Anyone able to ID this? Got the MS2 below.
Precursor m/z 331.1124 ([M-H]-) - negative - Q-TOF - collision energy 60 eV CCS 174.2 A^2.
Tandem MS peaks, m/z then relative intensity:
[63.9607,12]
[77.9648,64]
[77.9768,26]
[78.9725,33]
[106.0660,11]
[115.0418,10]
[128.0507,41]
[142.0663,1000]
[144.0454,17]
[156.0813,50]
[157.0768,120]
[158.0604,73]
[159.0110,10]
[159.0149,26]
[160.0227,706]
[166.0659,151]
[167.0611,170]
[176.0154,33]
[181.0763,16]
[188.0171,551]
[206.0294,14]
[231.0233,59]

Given [M-H]-, one obtains M = 331.1124 + 1.0073 = 332.1197 Da.
Only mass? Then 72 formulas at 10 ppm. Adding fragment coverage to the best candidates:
C8H22FN6O3PS +0.3 ppm, 99%
C17H20N2O3S +0.6 ppm, 99%
C10H20N8OS2 -1.4 ppm, 79%
C11H21N6O2PS +3.7 ppm, 98%
C14H18F2N2O5 +3.9 ppm, 84%
Tie-break: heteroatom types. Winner C17H20N2O3S (+0.6 ppm, RDBE 9); runner-up C8H22FN6O3PS needs more element kinds.
With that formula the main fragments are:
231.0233 C11H7N2O2S-, loss of C6H12O
188.0171 C10H6NOS-, loss of C7H13NO2
160.0227 C9H6NS-, loss of C8H13NO3
142.0663 C10H8N-, loss of C7H11NO3S
77.9648 NO2S-, loss of C17H19NO
Rough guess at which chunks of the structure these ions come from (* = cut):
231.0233 *C(*)NS(=O)(=O)c1c(C)ccc2ncccc12
142.0663 *c1c(C)ccc2ncccc12
77.9648 *NS(*)(=O)=O
The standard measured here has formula C17H20N2O3S and structure Cc1ccc2ncccc2c1S(=O)(=O)NC1CC(O)C12CCC2.
